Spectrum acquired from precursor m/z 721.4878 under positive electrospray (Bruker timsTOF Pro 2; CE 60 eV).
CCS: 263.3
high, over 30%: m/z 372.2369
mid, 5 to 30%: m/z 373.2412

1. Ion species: [2M+Na]+
2. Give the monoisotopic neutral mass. 349.2478
3. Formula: C18H31N5O2
4. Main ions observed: 372.2369 C18H31N5NaO2+
